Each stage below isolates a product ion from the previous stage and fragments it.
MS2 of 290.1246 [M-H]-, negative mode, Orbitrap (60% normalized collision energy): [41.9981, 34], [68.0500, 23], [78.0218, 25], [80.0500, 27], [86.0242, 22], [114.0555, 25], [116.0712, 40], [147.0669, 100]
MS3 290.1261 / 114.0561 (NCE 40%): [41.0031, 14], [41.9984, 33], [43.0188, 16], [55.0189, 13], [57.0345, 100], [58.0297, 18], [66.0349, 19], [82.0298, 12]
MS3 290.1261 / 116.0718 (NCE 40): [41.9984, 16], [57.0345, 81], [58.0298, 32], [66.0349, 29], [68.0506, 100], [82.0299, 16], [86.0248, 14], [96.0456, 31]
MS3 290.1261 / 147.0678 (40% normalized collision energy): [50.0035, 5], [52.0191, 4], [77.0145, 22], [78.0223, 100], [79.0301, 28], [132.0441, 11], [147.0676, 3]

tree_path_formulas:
C13H16N5O3-, minus C8H8N4O gives C5H8NO2-
C13H16N5O3-, minus C8H6N4O gives C5H10NO2-
C13H16N5O3-, minus C6H9NO3 gives C7H7N4-
What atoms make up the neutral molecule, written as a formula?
C13H17N5O3
Give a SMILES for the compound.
n1c(C)nc2ccc(NC(=O)N3CC(O)CC3CO)cn12
